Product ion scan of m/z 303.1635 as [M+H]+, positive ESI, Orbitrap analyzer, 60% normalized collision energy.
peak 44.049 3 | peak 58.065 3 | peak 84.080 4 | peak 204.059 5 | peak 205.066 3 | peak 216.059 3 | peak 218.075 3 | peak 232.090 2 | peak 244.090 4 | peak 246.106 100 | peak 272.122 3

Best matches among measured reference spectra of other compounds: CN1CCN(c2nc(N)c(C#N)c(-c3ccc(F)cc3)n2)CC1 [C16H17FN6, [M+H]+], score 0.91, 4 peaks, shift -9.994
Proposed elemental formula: C16H22N4S
Can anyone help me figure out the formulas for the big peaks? 246.106 C13H16N3S+, 244.090 C13H14N3S+, 204.059 C10H10N3S+, 84.080 C5H10N+, 58.065 C3H8N+
2D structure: CN1CCN(c2ncnc3sc4c(c23)CCCCC4)CC1
Annotated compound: 3-(4-methylpiperazin-1-yl)-8-thia-4,6-diazatricyclo[7.5.0.0^{2,7}]tetradeca-1(9),2,4,6-tetraene
